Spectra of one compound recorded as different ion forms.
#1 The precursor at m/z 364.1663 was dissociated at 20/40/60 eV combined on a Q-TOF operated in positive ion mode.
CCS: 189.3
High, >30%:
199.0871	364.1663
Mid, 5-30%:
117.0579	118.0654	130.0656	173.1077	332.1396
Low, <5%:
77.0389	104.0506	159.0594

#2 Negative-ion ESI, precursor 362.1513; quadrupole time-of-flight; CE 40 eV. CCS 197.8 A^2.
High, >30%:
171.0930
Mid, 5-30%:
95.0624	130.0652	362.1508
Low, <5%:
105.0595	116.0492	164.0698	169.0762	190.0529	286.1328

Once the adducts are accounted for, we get 363.1590 from 364.1663 as [M+H]+; 363.1586 from 362.1513 as [M-H]-.
So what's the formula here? C21H21N3O3
Which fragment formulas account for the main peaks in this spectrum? from the [M-H]- precursor, 286.1328 C19H16N3-, 171.0930 C11H11N2-, 169.0762 C11H9N2-, 130.0652 C9H8N-, 95.0624 C5H7N2-
Give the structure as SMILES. c1ccccc1-n1nc(C)c(C(=O)Nc2cccc(C(=O)OC)c2C)c1C
